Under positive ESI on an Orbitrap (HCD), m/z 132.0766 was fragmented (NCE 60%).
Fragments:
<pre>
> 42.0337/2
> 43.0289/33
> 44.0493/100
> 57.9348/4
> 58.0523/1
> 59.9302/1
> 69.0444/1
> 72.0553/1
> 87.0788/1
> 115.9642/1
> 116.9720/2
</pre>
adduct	[M+H]+
neutral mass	131.0695
candidate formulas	C4H9N3O2 (-1.2 ppm)
formula	C4H9N3O2
fragments	44.0493 C2H6N+; 43.0289 CH3N2+
np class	Amino acids and Peptides > Small peptides
smiles	CN(CC(=O)O)C(=N)N
name	creatine
reported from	Homo sapiens, Mus musculus
